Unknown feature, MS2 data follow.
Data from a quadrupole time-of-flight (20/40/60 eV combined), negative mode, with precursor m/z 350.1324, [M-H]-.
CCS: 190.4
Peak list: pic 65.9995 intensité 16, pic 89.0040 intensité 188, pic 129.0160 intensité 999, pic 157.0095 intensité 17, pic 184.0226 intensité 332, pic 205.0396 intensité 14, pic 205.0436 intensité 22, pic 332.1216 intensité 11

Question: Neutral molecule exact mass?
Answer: 351.1394
Question: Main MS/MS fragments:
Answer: 129.0160 C6H3F2O-
Question: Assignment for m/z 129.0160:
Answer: C6H3F2O-
Question: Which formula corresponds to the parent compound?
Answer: C17H19F2N3O3
Question: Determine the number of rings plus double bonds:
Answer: 9
Question: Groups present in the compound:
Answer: amide, benzene ring, aryl fluoride
Question: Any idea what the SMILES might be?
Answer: O=C(Cc1noc(COc2cc(F)cc(F)c2)n1)NC1CCCCC1
Question: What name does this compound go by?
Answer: N-cyclohexyl-2-{5-[(3,5-difluorophenoxy)methyl]-1,2,4-oxadiazol-3-yl}acetamide
